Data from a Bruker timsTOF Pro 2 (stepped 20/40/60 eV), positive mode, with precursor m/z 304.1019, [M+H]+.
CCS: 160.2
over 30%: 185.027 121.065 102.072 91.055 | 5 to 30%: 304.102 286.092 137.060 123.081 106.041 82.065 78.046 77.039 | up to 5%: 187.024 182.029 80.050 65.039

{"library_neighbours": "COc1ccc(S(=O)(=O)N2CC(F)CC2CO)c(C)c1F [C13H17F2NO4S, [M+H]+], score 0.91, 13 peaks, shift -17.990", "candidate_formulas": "C13H18FNO4S (+1.9 ppm), C8H19ClFN5O2S (+4.7 ppm), C13H19ClFN3S (-8.6 ppm); 43 CHNOPSFCl formulas within 10 ppm", "formula": "C13H18FNO4S", "fragments": "185.027 C8H9O3S+, 121.065 C8H9O+, 102.072 C5H9FN+", "diagnostic_ions": "77.039 = phenyl", "rdbe": "5", "smiles": "COc1ccc(S(=O)(=O)N2CC(F)CC2CO)c(C)c1"}
